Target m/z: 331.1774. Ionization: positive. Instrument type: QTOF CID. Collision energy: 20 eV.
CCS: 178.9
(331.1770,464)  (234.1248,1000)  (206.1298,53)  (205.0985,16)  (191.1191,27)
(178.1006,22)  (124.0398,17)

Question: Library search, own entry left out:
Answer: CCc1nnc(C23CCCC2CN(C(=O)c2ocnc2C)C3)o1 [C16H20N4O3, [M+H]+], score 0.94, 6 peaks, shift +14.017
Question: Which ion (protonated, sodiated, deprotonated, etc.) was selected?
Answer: [M+H]+
Question: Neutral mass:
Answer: 330.1692
Question: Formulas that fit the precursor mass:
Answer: C17H22N4O3 (+2.8 ppm), C11H23N8O2P (+6.0 ppm), C11H27ClN4O5 (+9.5 ppm); 37 CHNOPSFCl formulas within 10 ppm
Question: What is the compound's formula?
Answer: C17H22N4O3
Question: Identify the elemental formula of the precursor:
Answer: C17H23N4O3+
Question: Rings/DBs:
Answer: 9
Question: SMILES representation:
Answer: CCc1nnc(C23CCCC2CN(C(=O)c2oc(C)nc2C)C3)o1
